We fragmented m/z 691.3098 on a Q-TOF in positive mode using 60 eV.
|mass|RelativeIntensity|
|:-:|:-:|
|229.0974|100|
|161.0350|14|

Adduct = [2M+H]+
Formula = C18H23N3O2S
Smiles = O=C(c1ccc2c(c1)[nH]c(=O)n2C1CCCC1)N1CCCSCC1
